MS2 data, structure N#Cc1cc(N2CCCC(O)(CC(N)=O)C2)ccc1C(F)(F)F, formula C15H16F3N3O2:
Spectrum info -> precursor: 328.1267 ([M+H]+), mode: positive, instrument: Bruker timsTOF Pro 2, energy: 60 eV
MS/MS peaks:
152.0313(73), 159.0364(25),
170.0220(49) (C8H3F3N+), 177.0266(13),
179.0427(34), 181.0769(12),
192.0689(13), 195.0926(13),
197.0331(59) (C9H4F3N2+), 197.0516(16),
203.0419(22) (C11H5F2N2+), 205.0772(32),
210.0596(100) (C10H8F2N2O+), 223.0672(15),
224.0723(13) (C14H10NO2+), 225.0830(40),
229.0582(23) (C10H8F3N2O+), 245.0893(11) (C11H12F3N2O+),
249.0641(35) (C13H8F3N2+), 265.0954(26) (C14H12F3N2+)
